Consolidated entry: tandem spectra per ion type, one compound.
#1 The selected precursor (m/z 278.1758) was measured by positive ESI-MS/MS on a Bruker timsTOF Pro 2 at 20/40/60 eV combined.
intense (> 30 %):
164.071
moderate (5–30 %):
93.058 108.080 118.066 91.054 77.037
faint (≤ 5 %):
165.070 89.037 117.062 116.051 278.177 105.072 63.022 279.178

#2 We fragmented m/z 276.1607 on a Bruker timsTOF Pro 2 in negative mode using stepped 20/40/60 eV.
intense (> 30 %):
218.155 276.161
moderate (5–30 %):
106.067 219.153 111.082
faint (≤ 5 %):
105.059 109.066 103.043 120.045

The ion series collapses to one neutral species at 277.1685 from 278.1758 as [M+H]+; 277.1680 from 276.1607 as [M-H]-.
Which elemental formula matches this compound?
C16H23NO3
Which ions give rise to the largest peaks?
from the [M-H]- precursor, 218.155 C14H20NO-; 111.082 C7H11O-; 106.067 C7H8N-; 105.059 C7H7N-
Resolved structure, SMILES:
CC1CCCC(OCc2cccc(NC(=O)CO)c2)C1
